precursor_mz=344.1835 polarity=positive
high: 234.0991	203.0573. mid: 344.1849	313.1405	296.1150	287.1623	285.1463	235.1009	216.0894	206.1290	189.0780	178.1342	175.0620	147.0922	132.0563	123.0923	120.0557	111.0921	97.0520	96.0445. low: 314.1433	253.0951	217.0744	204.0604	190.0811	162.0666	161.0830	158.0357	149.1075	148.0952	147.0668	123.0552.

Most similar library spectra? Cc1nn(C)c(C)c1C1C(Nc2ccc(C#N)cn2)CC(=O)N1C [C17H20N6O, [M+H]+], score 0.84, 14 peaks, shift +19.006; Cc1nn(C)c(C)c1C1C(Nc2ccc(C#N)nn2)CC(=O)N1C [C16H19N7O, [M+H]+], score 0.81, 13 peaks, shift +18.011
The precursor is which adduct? [M+H]+
Formula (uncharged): C16H21N7O2
Functional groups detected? amide; lactam; pyrazole
Please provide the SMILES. Cc1nn(C)c(C)c1C1C(Nc2cncc(C(N)=O)n2)CC(=O)N1C
Instrument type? Bruker timsTOF Pro 2
Which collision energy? stepped 20/40/60 eV
CCS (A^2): 176.2
